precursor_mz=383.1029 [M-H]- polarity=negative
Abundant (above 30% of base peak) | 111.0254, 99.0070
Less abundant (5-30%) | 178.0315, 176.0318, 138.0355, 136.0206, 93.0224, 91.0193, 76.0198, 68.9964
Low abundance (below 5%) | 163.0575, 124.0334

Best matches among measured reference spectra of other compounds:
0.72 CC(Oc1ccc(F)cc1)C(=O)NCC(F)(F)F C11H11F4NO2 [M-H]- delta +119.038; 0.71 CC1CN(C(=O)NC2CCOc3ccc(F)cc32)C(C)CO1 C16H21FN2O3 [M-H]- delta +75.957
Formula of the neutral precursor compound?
C18H16F4N2O3
Which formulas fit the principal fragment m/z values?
138.0355 C7H5FNO-; 136.0206 C7H3FNO-; 111.0254 C6H4FO-; 99.0070 C2H2F3O-; 93.0224 C5H3NO-; 91.0193 C6H3O-; 76.0198 C5H2N-; 68.9964 CF3-
Structure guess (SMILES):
C1COc2ccc(F)cc2C(NC(=O)c2ccc(OCC(F)(F)F)nc2)C1
MS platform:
Bruker timsTOF Pro 2
CE:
60 eV
Collision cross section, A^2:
190.0
